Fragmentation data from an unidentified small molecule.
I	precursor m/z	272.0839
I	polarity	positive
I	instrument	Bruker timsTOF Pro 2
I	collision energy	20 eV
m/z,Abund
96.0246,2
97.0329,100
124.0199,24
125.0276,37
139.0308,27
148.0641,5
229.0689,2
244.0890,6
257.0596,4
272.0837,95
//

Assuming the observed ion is [M+H]+, M is 272.0839 - 1.0073 = 271.0766 Da.
For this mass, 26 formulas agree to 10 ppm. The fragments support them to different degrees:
C11H11F2N3O3 -0.8 ppm, 100%
C12H15FNO3P -2.7 ppm, 100%
C13H15ClFNO2 -3.4 ppm, 100%
C14H10FN3O2 +3.4 ppm, 100%
Fragment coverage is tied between C14H10FN3O2 and C11H11F2N3O3; the assignment is C14H10FN3O2 (+3.4 ppm, RDBE 11).
Fragments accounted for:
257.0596 C13H8FN3O2+, loss of a methyl radical (CH3)
244.0890 C13H11FN3O+, loss of carbon monoxide (CO)
97.0329 C5H4FN+, loss of C9H7N2O2
The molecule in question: 3-fluoro-4-[3-(4-methoxyphenyl)-1,2,4-oxadiazol-5-yl]pyridine (C14H10FN3O2), SMILES COc1ccc(-c2noc(-c3ccncc3F)n2)cc1.
